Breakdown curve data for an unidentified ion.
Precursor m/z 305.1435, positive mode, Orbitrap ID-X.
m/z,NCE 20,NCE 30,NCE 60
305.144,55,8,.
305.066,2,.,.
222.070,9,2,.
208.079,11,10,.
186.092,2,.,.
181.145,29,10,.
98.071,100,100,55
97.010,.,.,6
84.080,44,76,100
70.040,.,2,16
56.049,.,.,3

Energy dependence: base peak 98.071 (C4H8N3+) at low CE -> 84.080 (C5H10N+) at high CE.
{"adduct": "[M+H]+", "fragments": "208.079 C11H14NOS+; 181.145 C9H17N4+; 98.071 C4H8N3+; 84.080 C5H10N+; 70.040 C2H4N3+", "formula": "C15H20N4OS", "name": "1-[2-(4-ETHYL-4H-1,2,4-TRIAZOL-3-YL)PIPERIDIN-1-YL]-2-(THIOPHEN-3-YL)ETHAN-1-ONE", "smiles": "C1CCCN(C(=O)Cc2ccsc2)C1c1nncn1CC"}
